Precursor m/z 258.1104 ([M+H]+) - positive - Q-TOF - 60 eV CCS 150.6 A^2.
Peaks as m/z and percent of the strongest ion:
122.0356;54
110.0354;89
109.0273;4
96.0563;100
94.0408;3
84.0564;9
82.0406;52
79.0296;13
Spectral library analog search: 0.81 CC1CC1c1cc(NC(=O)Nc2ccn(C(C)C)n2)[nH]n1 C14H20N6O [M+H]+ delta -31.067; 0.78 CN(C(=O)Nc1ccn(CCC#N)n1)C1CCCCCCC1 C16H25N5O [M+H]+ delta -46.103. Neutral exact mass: 257.1025. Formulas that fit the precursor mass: C8H12FN7O2 (-2.1 ppm), C11H11N7O (+2.4 ppm), C11H19N3S2 (+4.2 ppm); 22 CHNOPSFCl formulas within 10 ppm. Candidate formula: C11H11N7O. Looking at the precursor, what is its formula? C11H12N7O+. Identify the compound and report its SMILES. N#CCCn1ccc(NC(=O)Nc2cccnn2)n1.
